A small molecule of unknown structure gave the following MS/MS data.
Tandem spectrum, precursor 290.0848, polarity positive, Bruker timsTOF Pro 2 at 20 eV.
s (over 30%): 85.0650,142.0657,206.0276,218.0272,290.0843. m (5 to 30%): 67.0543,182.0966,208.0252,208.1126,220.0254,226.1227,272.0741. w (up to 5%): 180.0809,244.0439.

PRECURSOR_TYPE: [M+H]+. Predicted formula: C15H15NO3S. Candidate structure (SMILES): O=S1(=O)c2cccc3cccc(c23)N1CC1CCCO1.
